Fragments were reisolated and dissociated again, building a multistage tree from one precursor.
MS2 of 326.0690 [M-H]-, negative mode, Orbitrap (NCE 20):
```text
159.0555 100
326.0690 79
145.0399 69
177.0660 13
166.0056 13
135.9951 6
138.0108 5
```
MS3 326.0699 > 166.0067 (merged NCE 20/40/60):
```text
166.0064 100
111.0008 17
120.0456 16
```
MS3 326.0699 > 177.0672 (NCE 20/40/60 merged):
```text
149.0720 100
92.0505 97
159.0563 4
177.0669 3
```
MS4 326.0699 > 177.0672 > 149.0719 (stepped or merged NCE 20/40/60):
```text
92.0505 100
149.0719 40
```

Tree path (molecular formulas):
C17H13ClN3O2- -(C9H8N2O)-> C8H5ClNO-
1. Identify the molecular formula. C17H14ClN3O2
2. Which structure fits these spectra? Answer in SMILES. O=C(Cn1cnc2ccccc2c1=O)NCc1ccc(Cl)cc1
3. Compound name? N-(4-chlorobenzyl)-2-(4-oxo-3(4H)-quinazolinyl)acetamide
